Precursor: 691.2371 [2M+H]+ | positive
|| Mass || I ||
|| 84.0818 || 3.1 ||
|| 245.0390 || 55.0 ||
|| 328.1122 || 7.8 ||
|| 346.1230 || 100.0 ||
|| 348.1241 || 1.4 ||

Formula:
C17H19N3O3S
Which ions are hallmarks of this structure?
84.0818 = tetrahydropyridinium (piperidine type)
Structure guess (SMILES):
Cc1nscc1C(=O)Nc1cccc(C(=O)N2CCCC(O)C2)c1
Instrument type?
Bruker timsTOF Pro 2
Energy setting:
stepped 20/40/60 eV
CCS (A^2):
242.1
